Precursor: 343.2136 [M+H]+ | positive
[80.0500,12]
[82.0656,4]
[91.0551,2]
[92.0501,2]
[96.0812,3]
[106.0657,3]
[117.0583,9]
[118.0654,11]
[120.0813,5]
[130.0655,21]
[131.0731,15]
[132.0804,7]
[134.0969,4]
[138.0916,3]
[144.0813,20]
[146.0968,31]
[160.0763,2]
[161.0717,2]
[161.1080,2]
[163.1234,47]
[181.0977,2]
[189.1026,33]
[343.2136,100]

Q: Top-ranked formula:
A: C19H26N4O2
Q: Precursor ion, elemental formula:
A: C19H27N4O2+
Q: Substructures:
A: urea; pyridine; piperidine
Q: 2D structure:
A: Cc1noc(C)c1C(C)CNC(=O)N1CCC(c2ccncc2)CC1
Q: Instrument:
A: Bruker timsTOF Pro 2
Q: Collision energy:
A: stepped 20/40/60 eV
Q: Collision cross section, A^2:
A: 178.8
